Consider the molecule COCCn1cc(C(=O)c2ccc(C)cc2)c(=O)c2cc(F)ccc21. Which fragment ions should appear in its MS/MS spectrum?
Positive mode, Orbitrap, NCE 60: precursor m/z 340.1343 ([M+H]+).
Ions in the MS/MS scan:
Dominant (30-100%): 59.0490 [C3H7O+] | Intermediate (5-30%): 208.0405, 266.0826 | Minor (0-5%): 190.0298 [C10H5FNO2+], 248.0717 [C13H11FNO3+]
